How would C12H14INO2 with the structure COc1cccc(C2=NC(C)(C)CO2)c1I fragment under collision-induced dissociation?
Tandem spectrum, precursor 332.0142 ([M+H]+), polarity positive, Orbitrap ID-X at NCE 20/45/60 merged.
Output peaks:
55.0541,71; 78.0461,90; 133.0520,83; 135.0438,136; 151.0626,173; 259.9563,123; 260.9403,272; 332.0139,999
